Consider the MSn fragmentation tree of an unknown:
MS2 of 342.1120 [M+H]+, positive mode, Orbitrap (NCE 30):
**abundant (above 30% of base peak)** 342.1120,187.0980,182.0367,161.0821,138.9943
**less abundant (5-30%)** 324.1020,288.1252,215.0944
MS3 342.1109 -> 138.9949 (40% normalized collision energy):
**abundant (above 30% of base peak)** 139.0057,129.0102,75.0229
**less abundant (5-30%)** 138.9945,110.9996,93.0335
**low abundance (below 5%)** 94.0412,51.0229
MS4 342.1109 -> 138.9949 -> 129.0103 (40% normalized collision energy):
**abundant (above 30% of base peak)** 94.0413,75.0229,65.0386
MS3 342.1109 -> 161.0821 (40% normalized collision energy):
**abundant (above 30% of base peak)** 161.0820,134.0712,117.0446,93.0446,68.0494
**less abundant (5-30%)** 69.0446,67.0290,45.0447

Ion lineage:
C17H17ClN5O+ -(C10H13N5)-> C7H4ClO+
C17H17ClN5O+ -(C9H8ClNO)-> C8H9N4+
Neutral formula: C17H16ClN5O. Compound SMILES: O=C(NCCNc1cc(-n2cccc2)ncn1)c1ccccc1Cl.
